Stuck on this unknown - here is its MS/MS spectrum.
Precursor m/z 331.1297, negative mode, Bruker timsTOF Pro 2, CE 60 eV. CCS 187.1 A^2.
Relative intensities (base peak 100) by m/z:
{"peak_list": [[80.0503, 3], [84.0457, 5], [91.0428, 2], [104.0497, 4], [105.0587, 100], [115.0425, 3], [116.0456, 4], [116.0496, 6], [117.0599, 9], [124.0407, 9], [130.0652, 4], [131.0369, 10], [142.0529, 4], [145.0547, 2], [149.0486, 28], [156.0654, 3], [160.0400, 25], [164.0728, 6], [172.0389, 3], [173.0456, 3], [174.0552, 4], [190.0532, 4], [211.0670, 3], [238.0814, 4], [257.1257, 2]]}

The [M-H]- assignment implies a neutral mass of 331.1297 + 1.0073 = 332.1370 Da.
Mass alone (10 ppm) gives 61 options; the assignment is C17H20N2O5, error -0.7 ppm, RDBE 9.
Here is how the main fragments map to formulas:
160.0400 C9H6NO2-, loss of C8H13NO3
149.0486 C8H7NO2-, loss of C9H12NO3
124.0407 C6H6NO2-, loss of C11H13NO3
117.0599 C8H7N-, loss of C9H12NO5
105.0587 C7H7N-, loss of C10H12NO5
Substructures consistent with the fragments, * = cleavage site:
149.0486 *Nc1ccc(C(=O)OC)cc1*
124.0407 *C(*)NC(=O)C1(C)COC1
Compound: COC(=O)c1ccc2c(c1)CCC(NC(=O)C1(C)COC1)C(=O)N2; Formula: C17H20N2O5
